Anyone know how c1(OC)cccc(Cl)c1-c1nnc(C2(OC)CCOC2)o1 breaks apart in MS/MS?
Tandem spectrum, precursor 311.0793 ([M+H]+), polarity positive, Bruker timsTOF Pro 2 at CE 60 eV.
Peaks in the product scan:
169.0059 100, 71.0490 69 [C4H7O+], 125.9868 49 [C6H3ClO+], 153.9814 41, 138.0110 36, 101.0595 23 [C5H9O2+], 166.0058 22
CCS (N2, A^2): 165.8
